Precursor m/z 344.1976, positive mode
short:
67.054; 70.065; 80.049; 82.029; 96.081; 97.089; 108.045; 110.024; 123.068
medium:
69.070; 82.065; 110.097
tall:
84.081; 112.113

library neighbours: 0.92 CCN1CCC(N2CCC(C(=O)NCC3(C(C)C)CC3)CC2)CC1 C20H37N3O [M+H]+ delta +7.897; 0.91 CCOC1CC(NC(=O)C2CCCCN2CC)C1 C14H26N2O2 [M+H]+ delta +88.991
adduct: [M+H]+
candidate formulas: C12H31ClN5O2P (-0.2 ppm), C19H25N3O3 (+2.1 ppm), C17H27F2N3S (+2.8 ppm), C16H29ClF3NO (+3.9 ppm); 40 CHNOPSFCl formulas within 10 ppm
formula: C19H25N3O3
precursor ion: C19H26N3O3+
diagnostic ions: 84.081 = tetrahydropyridinium (piperidine type)
smiles: CCN1CCC(N(C(=O)c2cc(C)no2)c2ccccc2OC)CC1
instrument: Bruker timsTOF Pro 2
collision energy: 60 eV
ccs: 180.1
